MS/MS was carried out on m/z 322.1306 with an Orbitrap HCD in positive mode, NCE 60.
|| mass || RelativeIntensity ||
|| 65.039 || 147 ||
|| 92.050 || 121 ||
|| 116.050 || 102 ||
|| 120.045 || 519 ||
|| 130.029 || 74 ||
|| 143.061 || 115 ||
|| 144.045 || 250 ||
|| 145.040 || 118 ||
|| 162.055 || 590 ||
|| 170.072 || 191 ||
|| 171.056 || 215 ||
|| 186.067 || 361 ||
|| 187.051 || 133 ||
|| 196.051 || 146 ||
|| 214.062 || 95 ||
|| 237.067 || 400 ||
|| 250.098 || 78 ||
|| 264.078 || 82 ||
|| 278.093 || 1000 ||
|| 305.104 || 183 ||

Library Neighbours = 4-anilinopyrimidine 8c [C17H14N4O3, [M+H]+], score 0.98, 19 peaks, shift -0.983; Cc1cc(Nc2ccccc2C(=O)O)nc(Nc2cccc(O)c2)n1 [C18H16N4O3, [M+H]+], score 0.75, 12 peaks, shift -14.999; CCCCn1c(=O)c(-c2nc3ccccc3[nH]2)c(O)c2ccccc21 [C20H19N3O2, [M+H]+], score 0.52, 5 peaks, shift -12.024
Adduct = [M+H]+
Formula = C17H15N5O2
Smiles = NC(=O)c1ccccc1Nc1ccnc(Nc2cccc(O)c2)n1
